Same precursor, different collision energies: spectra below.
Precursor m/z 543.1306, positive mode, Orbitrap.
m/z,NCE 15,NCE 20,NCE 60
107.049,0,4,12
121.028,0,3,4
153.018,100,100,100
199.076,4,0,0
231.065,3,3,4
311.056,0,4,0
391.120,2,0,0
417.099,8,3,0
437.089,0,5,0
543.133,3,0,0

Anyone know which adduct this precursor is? [M+H]+. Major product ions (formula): 107.049 C7H7O+. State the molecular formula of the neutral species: C30H22O10. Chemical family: Biflavonoids and polyflavonoids. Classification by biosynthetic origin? Shikimates and Phenylpropanoids / Flavonoids. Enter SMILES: O=C1c2c(O)cc(O)cc2OC(c2ccc(O)cc2)C1C1C(=O)c2c(O)cc(O)cc2OC1c1ccc(O)cc1.
